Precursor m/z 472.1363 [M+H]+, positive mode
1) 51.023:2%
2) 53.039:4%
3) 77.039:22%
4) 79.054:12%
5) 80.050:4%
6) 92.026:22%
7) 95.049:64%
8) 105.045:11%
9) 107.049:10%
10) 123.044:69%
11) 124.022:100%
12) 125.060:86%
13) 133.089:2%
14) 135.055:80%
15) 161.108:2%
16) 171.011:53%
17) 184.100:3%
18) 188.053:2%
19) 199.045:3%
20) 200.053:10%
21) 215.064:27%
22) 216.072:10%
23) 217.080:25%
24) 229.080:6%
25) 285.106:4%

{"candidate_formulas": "C23H25N3O4S2 (+0.8 ppm), C24H21N7S2 (-2.0 ppm), C13H23F6N7OS2 (-4.1 ppm), C24H26NO5PS (+4.4 ppm); 160 CHNOPSFCl formulas within 5 ppm", "formula": "C23H25N3O4S2", "rdbe": "13", "name": "BI-6C9", "smiles": "COc1ccc(S(=O)(=O)NCCCC(=O)Nc2ccc(Sc3ccc(N)cc3)cc2)cc1", "instrument": "Orbitrap ID-X", "collision_energy": "NCE 60%"}
